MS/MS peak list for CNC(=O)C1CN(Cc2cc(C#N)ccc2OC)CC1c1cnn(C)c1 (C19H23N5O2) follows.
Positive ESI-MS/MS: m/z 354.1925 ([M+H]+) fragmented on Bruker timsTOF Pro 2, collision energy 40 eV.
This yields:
m=323.151 h=0.03
m=269.139 h=0.02
m=149.072 h=0.05
m=148.088 h=0.06
m=146.061 h=1.00
m=144.056 h=0.06
m=121.077 h=0.03
m=118.065 h=0.13
m=116.050 h=0.74
m=95.060 h=0.08
m=91.054 h=0.04
m=89.039 h=0.08
Collision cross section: 191.0
